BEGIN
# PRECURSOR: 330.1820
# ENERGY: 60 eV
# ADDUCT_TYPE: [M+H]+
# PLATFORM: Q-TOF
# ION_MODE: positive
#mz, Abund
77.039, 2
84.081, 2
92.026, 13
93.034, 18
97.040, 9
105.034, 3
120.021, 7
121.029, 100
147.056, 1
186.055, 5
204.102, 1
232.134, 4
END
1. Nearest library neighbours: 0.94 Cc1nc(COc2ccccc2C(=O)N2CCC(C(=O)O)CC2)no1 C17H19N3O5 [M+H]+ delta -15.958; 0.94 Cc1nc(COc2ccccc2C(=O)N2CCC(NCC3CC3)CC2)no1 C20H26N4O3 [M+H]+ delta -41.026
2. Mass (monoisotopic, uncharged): 329.1739
3. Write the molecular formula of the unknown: C18H23N3O3
4. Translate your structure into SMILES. CCC1CCCN(C(=O)c2ccccc2OCc2noc(C)n2)C1
